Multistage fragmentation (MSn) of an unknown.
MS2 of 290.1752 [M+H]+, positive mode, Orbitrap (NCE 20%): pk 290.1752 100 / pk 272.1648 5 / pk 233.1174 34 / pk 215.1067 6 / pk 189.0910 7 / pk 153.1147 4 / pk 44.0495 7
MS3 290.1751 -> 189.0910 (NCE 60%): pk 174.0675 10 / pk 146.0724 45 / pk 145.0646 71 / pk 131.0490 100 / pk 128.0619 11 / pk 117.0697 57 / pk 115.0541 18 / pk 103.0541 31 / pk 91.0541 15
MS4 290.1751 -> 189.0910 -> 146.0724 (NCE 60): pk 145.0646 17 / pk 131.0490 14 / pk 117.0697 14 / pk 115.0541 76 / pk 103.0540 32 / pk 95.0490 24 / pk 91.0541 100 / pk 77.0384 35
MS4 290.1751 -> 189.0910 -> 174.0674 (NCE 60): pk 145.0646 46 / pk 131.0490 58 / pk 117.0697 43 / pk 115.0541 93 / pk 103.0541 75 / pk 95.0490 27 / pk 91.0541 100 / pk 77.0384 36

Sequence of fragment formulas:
C17H24NO3+ -(C5H11NO)-> C12H13O2+ -(C2H3O)-> C10H10O+
C17H24NO3+ -(C5H11NO)-> C12H13O2+ -(CH3)-> C11H10O2+
Which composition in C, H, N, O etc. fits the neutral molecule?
C17H23NO3
Biosynthetic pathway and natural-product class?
Alkaloids / Tyrosine alkaloids
SMILES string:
COc1ccc2c3c1OC1CC(O)CCC31CCN(C)C2
Best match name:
Lycoramine
Genus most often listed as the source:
Lycoris
